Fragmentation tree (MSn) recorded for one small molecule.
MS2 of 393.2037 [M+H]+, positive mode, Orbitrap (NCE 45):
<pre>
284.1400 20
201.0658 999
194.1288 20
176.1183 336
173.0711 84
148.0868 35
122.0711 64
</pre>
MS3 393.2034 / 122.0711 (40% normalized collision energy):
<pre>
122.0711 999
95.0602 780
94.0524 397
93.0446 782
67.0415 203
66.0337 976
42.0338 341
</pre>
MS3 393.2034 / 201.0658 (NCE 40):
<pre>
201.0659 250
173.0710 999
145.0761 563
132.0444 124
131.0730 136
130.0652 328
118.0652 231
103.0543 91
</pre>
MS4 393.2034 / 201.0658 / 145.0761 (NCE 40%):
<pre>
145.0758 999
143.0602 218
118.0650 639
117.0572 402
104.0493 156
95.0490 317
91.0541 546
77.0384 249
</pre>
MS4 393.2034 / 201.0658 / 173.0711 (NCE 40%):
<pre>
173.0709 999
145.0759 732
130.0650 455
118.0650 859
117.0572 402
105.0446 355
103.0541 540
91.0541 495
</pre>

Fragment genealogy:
C21H25N6O2+, minus C15H17N3O2 gives C6H8N3+
C21H25N6O2+, minus C10H16N4 gives C11H9N2O2+, minus C2O2 gives C9H9N2+
C21H25N6O2+, minus C10H16N4 gives C11H9N2O2+, minus CO gives C10H9N2O+
Formula	C21H24N6O2
Smiles	Cc1ccc(N2CCCC(NC(=O)c3ccc(-n4c(C)c[nH]c4=O)cc3)C2)nn1
